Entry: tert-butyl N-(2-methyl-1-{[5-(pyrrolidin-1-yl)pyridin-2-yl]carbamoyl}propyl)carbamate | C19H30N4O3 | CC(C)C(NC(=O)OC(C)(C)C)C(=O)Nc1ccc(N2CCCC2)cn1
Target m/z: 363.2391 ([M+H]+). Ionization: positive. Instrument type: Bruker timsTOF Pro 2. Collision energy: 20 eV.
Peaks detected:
strong (>30%): 263.1874 [C14H23N4O+] 307.1771 [C15H23N4O3+]
medium (5-30%): 164.1189 [C9H14N3+] 363.2393 [C19H31N4O3+]
Collision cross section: 198.7
